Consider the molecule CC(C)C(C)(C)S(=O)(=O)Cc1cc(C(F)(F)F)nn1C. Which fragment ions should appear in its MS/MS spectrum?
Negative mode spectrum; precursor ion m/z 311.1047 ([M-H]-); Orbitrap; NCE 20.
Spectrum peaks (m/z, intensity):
|Product m/z|int|Ion|
|:-:|:-:|:-:|
|149.064|5|C6H13O2S-|
|163.048|25|C6H6F3N2-|
|226.003|31|C6H5F3N2O2S-|
|227.010|36|C6H6F3N2O2S-|
|311.105|100|C12H18F3N2O2S-|
